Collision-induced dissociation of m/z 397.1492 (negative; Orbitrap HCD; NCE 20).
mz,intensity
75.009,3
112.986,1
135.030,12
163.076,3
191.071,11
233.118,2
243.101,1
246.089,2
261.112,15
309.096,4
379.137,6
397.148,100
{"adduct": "[M-H]-", "neutral_mass": "398.1577", "precursor_ion": "C19H25O9-", "fragments": "379.137 C19H23O8-; 309.096 C15H17O7-; 261.112 C15H17O4-; 191.071 C11H11O3-; 135.030 C4H7O5-", "neutral_losses": "H2O (water) to 379.137", "formula": "C19H26O9", "rdbe": "7", "class": "Prenol lipids / Sesquiterpenoids", "groups": "ester; ketone; alcohol; epoxide", "smiles": "C=C(COC(=O)C(O)C(O)CO)C12OC1C1(C)C(=CC2=O)C(O)C(O)CC1C"}
